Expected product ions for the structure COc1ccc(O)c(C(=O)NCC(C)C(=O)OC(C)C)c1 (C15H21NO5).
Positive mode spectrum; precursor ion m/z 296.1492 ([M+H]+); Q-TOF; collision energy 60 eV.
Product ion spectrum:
80.0263=10 C5H4O+;
93.0340=5 C6H5O+;
95.0496=100 C6H7O+;
108.0212=43 C6H4O2+;
123.0450=43 C7H7O2+;
151.0396=51 C8H7O3+
CCS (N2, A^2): 171.4
